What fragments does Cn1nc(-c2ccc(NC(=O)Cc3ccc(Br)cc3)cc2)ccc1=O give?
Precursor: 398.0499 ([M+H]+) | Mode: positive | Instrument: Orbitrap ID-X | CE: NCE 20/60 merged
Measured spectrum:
398.0496 (100, C19H17BrN3O2+), 168.9647 (23, C7H6Br+), 201.0895 (14, C11H11N3O+), 202.0974 (11, C11H12N3O+), 147.0551 (10), 161.0708 (7), 84.0441 (5), 145.0758 (4, C9H9N2+), 159.0789 (4, C9H9N3+), 143.0602 (4, C9H7N2+), 174.1024 (4, C10H12N3+), 107.0602 (3), 171.0552 (3, C10H7N2O+), 203.0815 (2), 187.0738 (2, C10H9N3O+), 133.0758 (2)
